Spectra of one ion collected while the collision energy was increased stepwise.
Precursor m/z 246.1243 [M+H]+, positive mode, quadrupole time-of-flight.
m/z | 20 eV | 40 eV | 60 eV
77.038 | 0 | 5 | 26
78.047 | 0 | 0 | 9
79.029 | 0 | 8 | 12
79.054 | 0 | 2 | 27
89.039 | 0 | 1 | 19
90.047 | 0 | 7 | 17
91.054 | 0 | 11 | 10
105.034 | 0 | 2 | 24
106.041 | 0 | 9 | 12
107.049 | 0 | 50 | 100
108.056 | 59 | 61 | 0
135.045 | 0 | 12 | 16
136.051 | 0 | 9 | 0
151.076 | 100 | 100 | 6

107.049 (C7H7O+) becomes the base peak at high energy, while 151.076 (C9H11O2+) holds that role at low energy.
1. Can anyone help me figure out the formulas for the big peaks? 151.076 C9H11O2+; 135.045 C8H7O2+; 108.056 C5H6N3+; 107.049 C7H7O+; 106.041 C5H4N3+; 105.034 C7H5O+; 91.054 C7H7+; 90.047 C7H6+
2. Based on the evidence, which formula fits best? C13H15N3O2
3. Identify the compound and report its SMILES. COc1ccc(CNc2ncccn2)cc1OC
